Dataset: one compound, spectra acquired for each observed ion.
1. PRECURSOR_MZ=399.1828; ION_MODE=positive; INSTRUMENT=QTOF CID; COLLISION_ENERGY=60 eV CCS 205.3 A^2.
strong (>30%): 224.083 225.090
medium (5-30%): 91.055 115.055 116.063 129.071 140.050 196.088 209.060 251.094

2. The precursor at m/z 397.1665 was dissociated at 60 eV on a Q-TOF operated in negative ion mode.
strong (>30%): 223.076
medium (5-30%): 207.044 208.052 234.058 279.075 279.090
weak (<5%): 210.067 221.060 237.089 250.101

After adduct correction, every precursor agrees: 398.1755 from 399.1828 as [M+H]+, 398.1738 from 397.1665 as [M-H]-.
Formula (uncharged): C24H22N4O2. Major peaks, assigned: from the [M+H]+ precursor, 251.094 C14H11N4O+; 224.083 C13H10N3O+; 196.088 C12H10N3+; 116.063 C9H8+; 91.055 C7H7+. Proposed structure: Cn1c(=O)[nH]c2ncc(-c3cccc(C(=O)NCC4CC4c4ccccc4)c3)cc21.
